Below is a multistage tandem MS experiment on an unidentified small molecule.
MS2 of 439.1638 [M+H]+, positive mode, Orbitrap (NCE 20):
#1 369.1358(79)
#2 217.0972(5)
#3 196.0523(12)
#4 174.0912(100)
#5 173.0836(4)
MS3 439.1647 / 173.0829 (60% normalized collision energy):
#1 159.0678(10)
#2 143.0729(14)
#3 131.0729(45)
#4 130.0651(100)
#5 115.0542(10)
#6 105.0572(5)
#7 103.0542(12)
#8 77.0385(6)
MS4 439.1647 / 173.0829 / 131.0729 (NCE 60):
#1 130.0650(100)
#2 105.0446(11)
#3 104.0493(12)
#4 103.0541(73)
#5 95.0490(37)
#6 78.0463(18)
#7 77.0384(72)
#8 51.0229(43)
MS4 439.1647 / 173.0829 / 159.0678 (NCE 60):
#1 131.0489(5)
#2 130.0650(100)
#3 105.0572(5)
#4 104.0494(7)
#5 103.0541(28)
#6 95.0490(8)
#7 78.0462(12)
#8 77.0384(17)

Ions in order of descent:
C22H24ClN6O2+, minus C13H15ClN2O2 gives C9H9N4+, minus N3 gives C9H9N+
{"formula": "C22H23ClN6O2", "smiles": "COc1ccc2[nH]cc(CCNC(=O)CC(Cn3cnnn3)c3ccc(Cl)cc3)c2c1", "name": "3-(4-chlorophenyl)-N-[2-(5-methoxy-1H-indol-3-yl)ethyl]-4-(1H-tetrazol-1-yl)butanamide"}
